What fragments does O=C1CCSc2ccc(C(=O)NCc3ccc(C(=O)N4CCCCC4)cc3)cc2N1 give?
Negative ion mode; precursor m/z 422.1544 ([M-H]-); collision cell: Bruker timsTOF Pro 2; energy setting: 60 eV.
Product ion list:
394.124 | 640 C21H20N3O3S- / 178.034 | 115 C9H8NOS- / 174.996 | 36 C8H3N2OS- / 150.002 | 565 C7H4NOS- / 148.994 | 1000 C7H3NOS- / 122.008 | 49 C6H4NS-
